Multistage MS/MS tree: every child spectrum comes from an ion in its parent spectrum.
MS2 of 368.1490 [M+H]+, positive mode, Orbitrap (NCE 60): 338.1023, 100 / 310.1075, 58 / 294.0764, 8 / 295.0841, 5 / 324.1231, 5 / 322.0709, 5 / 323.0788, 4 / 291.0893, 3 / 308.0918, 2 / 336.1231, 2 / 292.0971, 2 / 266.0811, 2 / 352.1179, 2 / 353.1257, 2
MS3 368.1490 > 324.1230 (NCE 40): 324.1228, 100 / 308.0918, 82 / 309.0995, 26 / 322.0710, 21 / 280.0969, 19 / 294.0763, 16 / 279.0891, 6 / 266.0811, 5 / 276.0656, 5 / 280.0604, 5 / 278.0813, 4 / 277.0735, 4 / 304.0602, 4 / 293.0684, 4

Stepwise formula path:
C21H22NO5+ -(C2H4O)-> C19H18NO4+
1. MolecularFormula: C21H21NO5
2. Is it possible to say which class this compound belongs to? Isoquinolines and derivatives
3. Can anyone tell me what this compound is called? Oxypalmatine
4. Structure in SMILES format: COc1cc2c(cc1OC)-c1cc3ccc(OC)c(OC)c3c(=O)n1CC2
5. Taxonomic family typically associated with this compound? Menispermaceae
